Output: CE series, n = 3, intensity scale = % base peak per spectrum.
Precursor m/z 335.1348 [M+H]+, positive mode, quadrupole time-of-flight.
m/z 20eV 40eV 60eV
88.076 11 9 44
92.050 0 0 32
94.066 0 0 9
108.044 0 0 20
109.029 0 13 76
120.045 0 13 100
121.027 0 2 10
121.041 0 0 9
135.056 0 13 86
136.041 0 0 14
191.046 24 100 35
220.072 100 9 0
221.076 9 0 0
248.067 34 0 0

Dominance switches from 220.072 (C10H10N3O3+) to 120.045 (C7H6NO+) across the collision energy range.
Label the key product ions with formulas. 248.067 C11H10N3O4+; 220.072 C10H10N3O3+; 191.046 C9H7N2O3+; 136.041 C7H6NO2+; 135.056 C7H7N2O+; 120.045 C7H6NO+; 109.029 C6H5O2+; 108.044 C6H6NO+. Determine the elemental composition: C15H18N4O5. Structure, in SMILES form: C(CN1CN(C(=O)Nc2cc(-c3ccoc3C)on2)CC1=O)OC. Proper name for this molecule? 3-(2-methoxyethyl)-N-[5-(2-methylfuran-3-yl)-1,2-oxazol-3-yl]-4-oxoimidazolidine-1-carboxamide.
